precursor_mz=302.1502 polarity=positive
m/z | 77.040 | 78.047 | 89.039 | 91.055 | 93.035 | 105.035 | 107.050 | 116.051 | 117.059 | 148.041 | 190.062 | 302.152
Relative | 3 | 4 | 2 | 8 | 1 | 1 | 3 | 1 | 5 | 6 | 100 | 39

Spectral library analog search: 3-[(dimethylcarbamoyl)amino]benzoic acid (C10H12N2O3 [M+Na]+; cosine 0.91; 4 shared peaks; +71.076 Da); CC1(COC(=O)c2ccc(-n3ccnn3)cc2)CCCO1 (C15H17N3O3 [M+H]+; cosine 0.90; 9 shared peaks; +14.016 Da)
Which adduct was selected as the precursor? [M+H]+
Candidate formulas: C16H19N3O3 (+0.9 ppm), C13H23ClF3NO (+3.0 ppm), C8H24ClN7OS (-7.4 ppm); 31 CHNOPSFCl formulas within 10 ppm
Determine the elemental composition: C16H19N3O3
Which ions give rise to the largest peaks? 190.062 C9H8N3O2+; 107.050 C7H7O+; 91.055 C7H7+; 78.047 C6H6+
Q: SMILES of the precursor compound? COC1CCC(OC(=O)c2ccc(-n3ccnn3)cc2)CC1
Instrument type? Bruker timsTOF Pro 2
Which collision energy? stepped 20/40/60 eV
CCS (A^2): 185.7
